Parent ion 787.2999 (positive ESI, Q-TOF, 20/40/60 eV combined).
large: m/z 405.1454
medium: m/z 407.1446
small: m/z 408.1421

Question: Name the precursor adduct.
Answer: [2M+Na]+
Question: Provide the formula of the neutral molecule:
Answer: C18H26N2O5S
